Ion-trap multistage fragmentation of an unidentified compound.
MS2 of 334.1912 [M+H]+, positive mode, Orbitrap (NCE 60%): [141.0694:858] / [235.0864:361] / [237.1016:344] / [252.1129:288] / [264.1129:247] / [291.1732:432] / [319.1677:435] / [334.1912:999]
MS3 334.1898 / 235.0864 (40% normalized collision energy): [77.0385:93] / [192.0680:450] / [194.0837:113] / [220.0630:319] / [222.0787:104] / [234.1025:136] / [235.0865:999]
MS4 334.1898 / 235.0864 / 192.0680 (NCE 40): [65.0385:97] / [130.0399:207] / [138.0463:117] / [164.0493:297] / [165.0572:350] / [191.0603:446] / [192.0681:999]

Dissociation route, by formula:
C21H24N3O+, minus C6H13N gives C15H11N2O+, minus C2H3O gives C13H8N2+
Which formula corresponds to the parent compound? C21H23N3O
Proposed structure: COc1ccc(-c2nc(N3CCCC(C)C3)c3ccccc3n2)cc1
